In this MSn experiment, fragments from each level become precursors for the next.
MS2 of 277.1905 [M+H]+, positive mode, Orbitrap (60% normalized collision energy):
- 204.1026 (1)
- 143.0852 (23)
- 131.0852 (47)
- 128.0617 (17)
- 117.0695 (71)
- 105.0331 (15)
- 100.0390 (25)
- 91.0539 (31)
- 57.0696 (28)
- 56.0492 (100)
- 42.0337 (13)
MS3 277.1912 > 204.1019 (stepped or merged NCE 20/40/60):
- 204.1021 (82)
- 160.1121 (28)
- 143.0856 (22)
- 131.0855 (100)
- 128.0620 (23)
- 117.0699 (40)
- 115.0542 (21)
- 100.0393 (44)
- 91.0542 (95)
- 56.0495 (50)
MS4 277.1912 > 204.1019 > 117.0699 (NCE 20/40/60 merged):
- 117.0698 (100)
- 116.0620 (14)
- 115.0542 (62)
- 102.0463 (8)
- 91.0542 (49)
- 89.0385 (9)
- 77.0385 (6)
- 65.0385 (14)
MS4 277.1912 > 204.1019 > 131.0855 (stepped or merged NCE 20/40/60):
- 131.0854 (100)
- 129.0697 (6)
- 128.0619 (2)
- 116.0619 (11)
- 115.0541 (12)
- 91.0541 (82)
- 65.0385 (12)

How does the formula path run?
C16H25N2O2+ -(C4H11N)-> C12H14NO2+ -(C3H5NO2)-> C9H9+
C16H25N2O2+ -(C4H11N)-> C12H14NO2+ -(C2H3NO2)-> C10H11+
1. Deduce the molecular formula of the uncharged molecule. C16H24N2O2
2. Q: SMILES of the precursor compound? O=C(OC(C)(C)C)N1CCC(N)(c2ccccc2)CC1
3. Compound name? tert-butyl 4-amino-4-phenylpiperidine-1-carboxylate
